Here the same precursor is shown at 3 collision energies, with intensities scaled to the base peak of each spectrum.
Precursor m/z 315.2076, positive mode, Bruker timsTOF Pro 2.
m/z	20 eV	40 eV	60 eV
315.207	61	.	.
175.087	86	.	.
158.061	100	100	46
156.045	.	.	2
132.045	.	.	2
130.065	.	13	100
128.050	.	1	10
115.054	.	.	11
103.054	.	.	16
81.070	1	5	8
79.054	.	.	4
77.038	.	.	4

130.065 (C9H8N+) becomes the base peak at high energy, while 158.061 (C10H8NO+) holds that role at low energy.
So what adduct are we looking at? [M+H]+
What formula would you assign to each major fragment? 175.087 C10H11N2O+; 158.061 C10H8NO+; 130.065 C9H8N+; 128.050 C9H6N+
Anyone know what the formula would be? C19H26N2O2
Structure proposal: CC(CO)(NCc1cc2ccccc2nc1O)C1CCCCC1
